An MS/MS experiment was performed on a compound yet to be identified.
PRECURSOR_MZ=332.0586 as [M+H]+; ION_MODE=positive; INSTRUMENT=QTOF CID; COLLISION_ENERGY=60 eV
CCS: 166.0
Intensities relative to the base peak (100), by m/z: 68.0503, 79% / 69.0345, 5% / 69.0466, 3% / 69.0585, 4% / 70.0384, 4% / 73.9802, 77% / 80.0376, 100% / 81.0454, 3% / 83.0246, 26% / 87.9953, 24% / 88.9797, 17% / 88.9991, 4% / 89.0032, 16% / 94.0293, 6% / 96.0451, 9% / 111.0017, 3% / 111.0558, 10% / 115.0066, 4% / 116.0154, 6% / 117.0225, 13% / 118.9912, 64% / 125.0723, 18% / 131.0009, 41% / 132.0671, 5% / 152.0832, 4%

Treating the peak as [M+H]+ leaves a neutral of 332.0586 - 1.0073 = 331.0513 Da.
Mass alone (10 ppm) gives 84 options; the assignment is C11H14ClN5O3S, error +2.2 ppm, RDBE 7.
Assigned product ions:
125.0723 C6H9N2O+, loss of C5H6ClN3O2S
116.0154 C4H6NOS+, loss of C7H9ClN4O2
111.0558 C5H7N2O+, loss of C6H8ClN3O2S
96.0451 C5H6NO+, loss of C6H9ClN4O2S
83.0246 C3H3N2O+, loss of C8H12ClN3O2S
80.0376 C4H4N2+, loss of C7H11ClN3O3S
68.0503 C4H6N+, loss of C7H9ClN4O3S
This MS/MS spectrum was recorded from n1oc(C2CCN(S(=O)(=O)c3c(Cl)cnn3C)C2)nc1C, which has the formula C11H14ClN5O3S.
Heads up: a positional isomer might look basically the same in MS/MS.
